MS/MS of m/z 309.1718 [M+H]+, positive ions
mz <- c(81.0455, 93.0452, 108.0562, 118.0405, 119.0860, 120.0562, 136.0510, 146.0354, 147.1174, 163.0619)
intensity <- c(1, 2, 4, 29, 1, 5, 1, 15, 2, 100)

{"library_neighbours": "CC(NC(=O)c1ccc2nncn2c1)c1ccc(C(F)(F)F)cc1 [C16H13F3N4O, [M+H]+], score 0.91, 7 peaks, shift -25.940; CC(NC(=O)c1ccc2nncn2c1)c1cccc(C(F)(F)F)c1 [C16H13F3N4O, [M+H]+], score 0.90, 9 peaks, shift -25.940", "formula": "C18H20N4O", "fragments": "163.0619 C7H7N4O+, 146.0354 C7H4N3O+, 120.0562 C6H6N3+, 118.0405 C6H4N3+", "groups": "amide, benzene ring, pyridine", "smiles": "CCc1ccc(C(C)(C)NC(=O)c2ccc3nncn3c2)cc1", "instrument": "Bruker timsTOF Pro 2", "collision_energy": "40 eV", "ccs": "185.6"}
